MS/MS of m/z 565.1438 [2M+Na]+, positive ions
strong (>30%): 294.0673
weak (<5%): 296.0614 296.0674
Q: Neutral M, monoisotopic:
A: 271.0779
Q: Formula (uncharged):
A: C14H13N3OS
Q: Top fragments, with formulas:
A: 294.0673 C14H13N3NaOS+
Q: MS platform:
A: Bruker timsTOF Pro 2
Q: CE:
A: stepped 20/40/60 eV
Q: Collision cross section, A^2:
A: 210.5
